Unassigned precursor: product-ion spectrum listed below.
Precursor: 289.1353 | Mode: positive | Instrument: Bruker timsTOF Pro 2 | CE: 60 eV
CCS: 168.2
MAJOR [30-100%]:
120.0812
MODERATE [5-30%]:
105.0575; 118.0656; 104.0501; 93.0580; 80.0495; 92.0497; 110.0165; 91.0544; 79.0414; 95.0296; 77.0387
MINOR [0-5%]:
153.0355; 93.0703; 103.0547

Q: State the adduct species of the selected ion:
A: [M+H]+
Q: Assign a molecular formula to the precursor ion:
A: C16H18FN2O2+
Q: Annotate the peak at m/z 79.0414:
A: C5H5N+
Q: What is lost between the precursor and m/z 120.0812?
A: C8H8FNO2
Q: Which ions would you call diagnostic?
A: 77.0387 = phenyl
Q: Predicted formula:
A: C16H17FN2O2
Q: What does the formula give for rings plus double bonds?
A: 9
Q: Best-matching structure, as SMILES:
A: COc1ccc(F)cc1C(=O)NCC(C)c1ccncc1
